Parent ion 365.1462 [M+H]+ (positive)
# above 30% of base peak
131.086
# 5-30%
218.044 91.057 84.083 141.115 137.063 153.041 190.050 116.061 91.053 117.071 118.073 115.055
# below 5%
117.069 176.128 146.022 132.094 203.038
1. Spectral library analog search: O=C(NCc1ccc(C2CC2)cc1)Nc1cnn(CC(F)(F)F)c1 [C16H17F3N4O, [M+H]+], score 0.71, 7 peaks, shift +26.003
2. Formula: C19H19F3N2O2
3. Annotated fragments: 218.044 C9H7F3NO2+, 131.086 C10H11+, 116.061 C9H8+, 91.053 C7H7+, 84.083 C5H10N+
4. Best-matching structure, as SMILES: CC(C(=O)NC1CCCc2ccccc21)n1cc(C(F)(F)F)ccc1=O
5. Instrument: Bruker timsTOF Pro 2
6. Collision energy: stepped 20/40/60 eV
7. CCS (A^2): 192.6
